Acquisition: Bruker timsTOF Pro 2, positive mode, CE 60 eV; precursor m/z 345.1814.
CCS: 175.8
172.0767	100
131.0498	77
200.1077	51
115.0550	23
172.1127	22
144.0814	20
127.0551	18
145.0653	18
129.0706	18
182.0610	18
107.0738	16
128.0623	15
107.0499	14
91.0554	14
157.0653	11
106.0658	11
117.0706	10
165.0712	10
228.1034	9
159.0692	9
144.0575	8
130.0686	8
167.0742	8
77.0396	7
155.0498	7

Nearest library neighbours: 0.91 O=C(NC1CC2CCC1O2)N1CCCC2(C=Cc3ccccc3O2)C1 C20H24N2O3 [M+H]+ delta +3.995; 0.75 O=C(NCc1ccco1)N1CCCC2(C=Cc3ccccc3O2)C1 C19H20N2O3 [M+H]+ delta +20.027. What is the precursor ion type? [M+H]+. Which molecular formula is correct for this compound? C19H24N2O4. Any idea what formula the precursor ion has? C19H25N2O4+. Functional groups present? methoxy, urea, benzene ring, piperidine. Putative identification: rac-N-[(3R,4R)-4-methoxyoxolan-3-yl]spiro[chromene-2,3'-piperidine]-1'-carboxamide. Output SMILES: COC1COCC1NC(=O)N1CCCC2(C=Cc3ccccc3O2)C1.
